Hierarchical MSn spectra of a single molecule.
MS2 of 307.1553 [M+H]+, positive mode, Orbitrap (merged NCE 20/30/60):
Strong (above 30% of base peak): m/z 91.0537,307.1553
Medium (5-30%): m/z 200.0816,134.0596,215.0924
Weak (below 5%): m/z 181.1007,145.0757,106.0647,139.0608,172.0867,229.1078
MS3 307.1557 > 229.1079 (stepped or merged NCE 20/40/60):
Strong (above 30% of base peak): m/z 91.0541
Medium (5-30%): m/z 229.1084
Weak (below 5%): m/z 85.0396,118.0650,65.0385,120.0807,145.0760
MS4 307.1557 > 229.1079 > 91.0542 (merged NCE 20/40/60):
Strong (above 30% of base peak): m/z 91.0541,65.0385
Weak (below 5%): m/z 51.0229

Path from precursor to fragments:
C18H19N4O+ -(C6H6)-> C12H13N4O+ -(C5H6N4O)-> C7H7+
Which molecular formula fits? C18H18N4O. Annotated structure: Nc1cc(=O)nc(N(Cc2ccccc2)Cc2ccccc2)[nH]1.
